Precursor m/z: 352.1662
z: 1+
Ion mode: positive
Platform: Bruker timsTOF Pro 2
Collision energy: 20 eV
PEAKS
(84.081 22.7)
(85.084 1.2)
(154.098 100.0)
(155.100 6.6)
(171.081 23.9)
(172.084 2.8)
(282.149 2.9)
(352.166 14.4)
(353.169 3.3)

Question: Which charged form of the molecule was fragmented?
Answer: [M+H]+
Question: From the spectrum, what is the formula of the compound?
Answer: C20H21N3O3
Question: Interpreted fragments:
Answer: 171.081 C12H11O+, 154.098 C7H12N3O+, 84.081 C5H10N+
Question: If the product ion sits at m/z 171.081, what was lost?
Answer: C8H11N3O2
Question: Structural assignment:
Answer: COc1ccc2cccc(CC(=O)N3CCCCC3c3ncon3)c2c1
